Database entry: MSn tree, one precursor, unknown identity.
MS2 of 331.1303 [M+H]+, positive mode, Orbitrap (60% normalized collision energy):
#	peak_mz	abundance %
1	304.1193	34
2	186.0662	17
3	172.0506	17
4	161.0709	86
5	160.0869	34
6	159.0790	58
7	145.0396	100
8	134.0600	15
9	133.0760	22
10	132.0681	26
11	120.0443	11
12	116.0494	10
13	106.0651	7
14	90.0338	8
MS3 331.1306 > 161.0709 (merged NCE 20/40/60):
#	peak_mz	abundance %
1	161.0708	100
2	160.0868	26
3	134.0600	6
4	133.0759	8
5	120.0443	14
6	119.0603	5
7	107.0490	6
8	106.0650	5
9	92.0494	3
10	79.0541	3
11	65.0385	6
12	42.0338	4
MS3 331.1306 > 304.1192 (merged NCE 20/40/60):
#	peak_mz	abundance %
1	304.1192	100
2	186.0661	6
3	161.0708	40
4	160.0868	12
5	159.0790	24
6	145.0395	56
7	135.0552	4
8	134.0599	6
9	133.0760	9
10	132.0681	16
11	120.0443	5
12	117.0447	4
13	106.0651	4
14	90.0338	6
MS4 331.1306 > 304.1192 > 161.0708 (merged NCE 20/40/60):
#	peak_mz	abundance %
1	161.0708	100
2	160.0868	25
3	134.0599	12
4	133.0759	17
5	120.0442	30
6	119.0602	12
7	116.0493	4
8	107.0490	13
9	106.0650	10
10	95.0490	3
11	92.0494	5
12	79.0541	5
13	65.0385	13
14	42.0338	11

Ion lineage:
C18H15N6O+ -(CHN)-> C17H14N5O+
1. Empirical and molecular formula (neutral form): C18H14N6O
2. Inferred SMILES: O=C(Nc1ccc(-n2ccnc2)cc1)c1ccc(-n2cnnc2)cc1
